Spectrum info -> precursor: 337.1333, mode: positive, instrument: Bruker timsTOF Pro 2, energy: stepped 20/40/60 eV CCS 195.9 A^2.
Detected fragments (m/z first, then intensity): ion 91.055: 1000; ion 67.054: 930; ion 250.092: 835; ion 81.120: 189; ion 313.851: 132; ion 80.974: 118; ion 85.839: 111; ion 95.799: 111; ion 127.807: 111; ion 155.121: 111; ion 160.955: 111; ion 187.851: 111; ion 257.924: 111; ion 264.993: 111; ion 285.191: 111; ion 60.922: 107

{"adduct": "[M+H]+", "neutral_mass": "336.1256", "formula": "C15H20N4O3S", "smiles": "Cc1ccc(S(=O)(=O)N2CCCC(O)(Cn3ccnn3)C2)cc1", "name": "1-(4-methylbenzenesulfonyl)-3-[(1H-1,2,3-triazol-1-yl)methyl]piperidin-3-ol"}
